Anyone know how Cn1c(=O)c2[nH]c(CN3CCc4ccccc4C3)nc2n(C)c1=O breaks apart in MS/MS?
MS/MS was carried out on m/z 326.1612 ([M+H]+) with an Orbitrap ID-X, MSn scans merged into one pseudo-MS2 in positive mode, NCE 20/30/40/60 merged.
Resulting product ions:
LESS ABUNDANT: 81.0446,105.0697 [C8H9+],108.0554,115.0542 [C9H7+],136.0503 | ABUNDANT: 134.0962 [C9H12N+],146.0963 [C10H12N+],193.0719 [C8H9N4O2+]
